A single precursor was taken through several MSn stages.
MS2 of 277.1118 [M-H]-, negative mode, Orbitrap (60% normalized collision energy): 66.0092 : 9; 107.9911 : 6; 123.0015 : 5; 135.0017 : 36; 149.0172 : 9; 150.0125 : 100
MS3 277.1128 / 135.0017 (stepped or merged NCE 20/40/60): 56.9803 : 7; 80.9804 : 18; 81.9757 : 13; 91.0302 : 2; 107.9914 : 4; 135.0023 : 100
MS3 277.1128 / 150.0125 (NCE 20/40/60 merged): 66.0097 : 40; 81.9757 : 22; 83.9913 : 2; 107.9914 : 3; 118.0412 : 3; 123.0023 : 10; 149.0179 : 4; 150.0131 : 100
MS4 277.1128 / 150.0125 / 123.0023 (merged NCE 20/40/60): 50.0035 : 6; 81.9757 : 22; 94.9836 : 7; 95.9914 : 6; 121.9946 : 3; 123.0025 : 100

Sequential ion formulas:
C13H17N4OS-, minus C7H14N2O gives C6H3N2S-
C13H17N4OS-, minus C7H13NO gives C6H4N3S-, minus CHN gives C5H3N2S-
Formula	C13H18N4OS
Smiles	CC(Nc1ncnc2ccsc12)C(=O)NC(C)(C)C
